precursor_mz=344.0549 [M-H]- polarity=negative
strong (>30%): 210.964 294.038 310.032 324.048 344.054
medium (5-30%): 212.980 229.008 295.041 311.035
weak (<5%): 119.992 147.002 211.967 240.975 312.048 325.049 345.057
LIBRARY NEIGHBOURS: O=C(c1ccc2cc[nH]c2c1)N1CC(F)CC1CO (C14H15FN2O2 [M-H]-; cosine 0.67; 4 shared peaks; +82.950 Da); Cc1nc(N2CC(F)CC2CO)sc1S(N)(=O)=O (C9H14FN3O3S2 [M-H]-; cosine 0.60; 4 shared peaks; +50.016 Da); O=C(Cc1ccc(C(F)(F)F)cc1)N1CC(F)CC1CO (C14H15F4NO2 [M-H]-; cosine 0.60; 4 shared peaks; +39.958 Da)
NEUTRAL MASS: 345.0617
CANDIDATE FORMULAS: C15H20ClNO2S2 (-0.6 ppm), C13H16FN3O3S2 (+1.3 ppm), C9H12F4N5O3P (+2.3 ppm), C24H11NS (+2.8 ppm), C7H16ClF4N5O2S (-8.0 ppm); 104 CHNOPSFCl formulas within 10 ppm
FORMULA: C13H16FN3O3S2
NEUTRAL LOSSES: FH (hydrogen fluoride) to 324.048
GROUPS: methoxy, sulfonamide, benzene ring, aryl fluoride
SMILES: COc1ccc(S(=O)(=O)Nc2nnc(C(C)(C)C)s2)c(F)c1
NAME: N-(5-tert-butyl-1,3,4-thiadiazol-2-yl)-2-fluoro-4-methoxybenzene-1-sulfonamide
INSTRUMENT: Bruker timsTOF Pro 2
COLLISION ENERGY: 20 eV
CCS: 179.5
